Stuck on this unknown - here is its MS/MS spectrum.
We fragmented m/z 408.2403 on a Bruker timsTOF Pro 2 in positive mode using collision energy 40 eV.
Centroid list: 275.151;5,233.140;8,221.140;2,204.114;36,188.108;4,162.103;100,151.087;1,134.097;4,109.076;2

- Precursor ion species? [M+H]+
- Computed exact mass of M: 407.2321
- Which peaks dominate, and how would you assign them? 233.140 C12H17N4O+; 204.114 C11H14N3O+; 162.103 C9H12N3+
- Fragment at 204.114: C11H14N3O+
- Anyone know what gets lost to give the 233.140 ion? C11H13NO
- State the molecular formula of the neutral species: C23H29N5O2
- Compute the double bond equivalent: 12
- Inferred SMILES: Cc1nn(CCC#N)c(C)c1CCC(=O)NCCC(=O)N1CCCc2ccccc21
